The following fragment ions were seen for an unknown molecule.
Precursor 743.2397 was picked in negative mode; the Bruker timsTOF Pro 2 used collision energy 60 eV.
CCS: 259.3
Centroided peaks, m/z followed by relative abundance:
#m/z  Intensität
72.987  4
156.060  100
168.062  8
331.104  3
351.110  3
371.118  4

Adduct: [2M-H]-
Neutral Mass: 372.1232
Precursor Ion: C32H37F6N8O2S2-
Formula: C16H19F3N4OS
Groups: urea, benzene ring, trifluoromethyl
Smiles: CC(C)(C)c1nnc(NC(=O)NC(Cc2ccccc2)C(F)(F)F)s1
